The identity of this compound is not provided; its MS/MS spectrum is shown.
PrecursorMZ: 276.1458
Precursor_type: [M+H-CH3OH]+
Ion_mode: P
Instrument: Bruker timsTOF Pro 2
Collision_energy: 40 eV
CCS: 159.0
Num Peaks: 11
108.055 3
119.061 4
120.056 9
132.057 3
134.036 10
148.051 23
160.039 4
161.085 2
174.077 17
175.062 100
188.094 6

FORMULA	C14H21N5O3
SMILES	N(C(=O)c1c[nH]nc1-c1cnn(C)c1)C(CCOC)COC
